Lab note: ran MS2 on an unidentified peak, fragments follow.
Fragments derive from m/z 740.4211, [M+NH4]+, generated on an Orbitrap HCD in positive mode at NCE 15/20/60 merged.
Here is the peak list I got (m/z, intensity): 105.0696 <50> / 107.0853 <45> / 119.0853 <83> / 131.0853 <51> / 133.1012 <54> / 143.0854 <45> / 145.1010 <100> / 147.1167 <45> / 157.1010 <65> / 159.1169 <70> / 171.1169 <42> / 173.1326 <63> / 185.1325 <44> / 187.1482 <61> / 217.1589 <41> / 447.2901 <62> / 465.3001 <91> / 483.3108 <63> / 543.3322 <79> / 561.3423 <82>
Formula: C38H58O13
Smiles: CC(=O)OC1C(O)CC2(C)C(CCC3(C)C2CC=C2C4C5(CCC(COC6OC(CO)C(O)C(O)C6O)(OC5=O)C4(C)O)C(O)CC23C)C1(C)C
